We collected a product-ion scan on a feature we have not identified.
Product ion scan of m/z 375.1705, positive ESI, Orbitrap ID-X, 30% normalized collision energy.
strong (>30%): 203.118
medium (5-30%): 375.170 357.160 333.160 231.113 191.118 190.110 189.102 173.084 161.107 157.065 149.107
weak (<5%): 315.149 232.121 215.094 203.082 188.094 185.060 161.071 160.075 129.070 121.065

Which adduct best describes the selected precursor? [M+H]+. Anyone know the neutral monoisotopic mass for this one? 374.1630. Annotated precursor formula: C23H23N2O3+. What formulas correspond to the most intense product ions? 333.160 C21H21N2O2+; 203.118 C12H15N2O+; 191.118 C11H15N2O+; 189.102 C11H13N2O+; 157.065 C11H9O+. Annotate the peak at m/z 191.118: C11H15N2O+. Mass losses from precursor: C2H2O (ketene) to 333.160. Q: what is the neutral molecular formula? C23H22N2O3. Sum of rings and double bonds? 14. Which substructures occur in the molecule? amide, benzene ring. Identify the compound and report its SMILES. CC(=O)N1CCCc2ccc(NC(=O)COc3ccc4ccccc4c3)cc21.
